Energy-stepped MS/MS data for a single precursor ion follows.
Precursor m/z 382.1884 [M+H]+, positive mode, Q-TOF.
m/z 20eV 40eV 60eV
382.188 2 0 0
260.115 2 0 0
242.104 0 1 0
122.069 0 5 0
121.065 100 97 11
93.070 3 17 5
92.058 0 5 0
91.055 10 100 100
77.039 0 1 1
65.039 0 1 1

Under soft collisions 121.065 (C8H9O+) leads; under hard collisions 91.055 (C7H7+) leads.
Determine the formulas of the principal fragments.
121.065 C8H9O+; 93.070 C7H9+; 91.055 C7H7+
Provide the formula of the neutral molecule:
C20H23N5O3
Annotated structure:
COc1ccccc1CN(CC1CCCO1)C(=O)c1ccnc2c1nnn2C
